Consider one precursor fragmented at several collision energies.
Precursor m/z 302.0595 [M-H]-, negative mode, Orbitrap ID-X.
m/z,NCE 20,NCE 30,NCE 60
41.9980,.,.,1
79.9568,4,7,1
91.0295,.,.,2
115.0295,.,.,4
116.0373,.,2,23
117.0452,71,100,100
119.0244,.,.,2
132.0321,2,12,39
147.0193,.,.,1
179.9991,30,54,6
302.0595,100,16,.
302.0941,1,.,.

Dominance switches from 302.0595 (C14H12N3O3S-) to 117.0452 (C7H5N2-) across the collision energy range.
1. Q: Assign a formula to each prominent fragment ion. 179.9991 C7H4N2O2S-; 117.0452 C7H5N2-; 116.0373 C7H4N2-
2. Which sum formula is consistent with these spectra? C14H13N3O3S
3. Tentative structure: COc1ccccc1NS(=O)(=O)c1c[nH]c2ncccc12
4. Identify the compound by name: N-(2-methoxyphenyl)-1H-pyrrolo[2,3-b]pyridine-3-sulfonamide
